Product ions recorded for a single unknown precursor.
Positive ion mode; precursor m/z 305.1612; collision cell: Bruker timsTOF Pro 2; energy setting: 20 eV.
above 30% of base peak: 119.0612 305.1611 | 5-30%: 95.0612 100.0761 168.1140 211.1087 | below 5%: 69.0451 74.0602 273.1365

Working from [M+H]+: M = 305.1612 - 1.0073 = 304.1539 Da.
10 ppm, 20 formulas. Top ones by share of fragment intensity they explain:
C15H20N4O3 +1.3 ppm, 100%
C13H22F2N4S +2.0 ppm, 92%
C9H21N8O2P +4.7 ppm, 100%
C13H17FN8 -6.9 ppm, 90%
C13H19F3N4O +9.3 ppm, 100%
Candidate C15H20N4O3 preferred (+1.3 ppm, RDBE 8); candidates such as C9H21N8O2P achieve the same coverage only with more heteroatom kinds.
Fragment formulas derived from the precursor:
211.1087 C10H15N2O3+, loss of C5H6N2
168.1140 C8H14N3O+, loss of C7H7NO2
119.0612 C7H7N2+, loss of C8H14N2O3
100.0761 C5H10NO+, loss of C10H11N3O2
95.0612 C5H7N2+, loss of C10H14N2O3
69.0451 C3H5N2+, loss of C12H16N2O3
What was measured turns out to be COC1CC(c2ncc[nH]2)N(C(=O)Cc2c(C)noc2C)C1, i.e. C15H20N4O3.
